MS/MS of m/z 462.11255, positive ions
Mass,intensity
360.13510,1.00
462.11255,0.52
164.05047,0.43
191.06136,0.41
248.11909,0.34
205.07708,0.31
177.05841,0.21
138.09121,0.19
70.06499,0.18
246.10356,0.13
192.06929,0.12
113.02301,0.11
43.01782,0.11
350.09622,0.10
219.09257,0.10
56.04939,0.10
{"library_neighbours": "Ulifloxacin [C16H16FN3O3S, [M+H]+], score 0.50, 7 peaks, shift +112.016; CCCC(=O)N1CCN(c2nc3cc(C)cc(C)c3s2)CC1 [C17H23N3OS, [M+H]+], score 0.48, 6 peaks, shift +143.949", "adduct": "[M+H]+", "formula": "C21H20FN3O6S", "class": "Organoheterocyclic compounds > Quinolines and derivatives > Quinoline carboxylic acids", "name": "Prulifloxacin", "smiles": "Cc1oc(=O)oc1CN1CCN(c2cc3c(cc2F)c(=O)c(C(=O)O)c2n3C(C)S2)CC1", "instrument": "Orbitrap ID-X, MSn scans merged into one pseudo-MS2", "collision_energy": "NCE 20/40/45/60 merged"}
